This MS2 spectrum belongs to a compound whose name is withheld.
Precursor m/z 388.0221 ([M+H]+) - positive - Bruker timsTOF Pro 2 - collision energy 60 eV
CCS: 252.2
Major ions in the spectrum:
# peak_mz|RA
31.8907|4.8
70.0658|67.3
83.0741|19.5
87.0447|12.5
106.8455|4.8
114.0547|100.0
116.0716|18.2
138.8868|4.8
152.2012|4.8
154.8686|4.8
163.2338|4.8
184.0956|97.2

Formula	C15H18BrNO4S
Smiles	O=C(O)C1CCCN1C(=O)CCCS(=O)c1ccc(Br)cc1
